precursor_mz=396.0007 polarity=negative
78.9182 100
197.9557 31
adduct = [M+Cl]-
neutral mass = 361.0314
formula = C17H16BrNO3
diagnostic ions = 78.9182 = bromide
smiles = O=C(NCC1(O)CCOc2ccccc21)c1cccc(Br)c1
instrument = Orbitrap ID-X
collision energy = NCE 60%
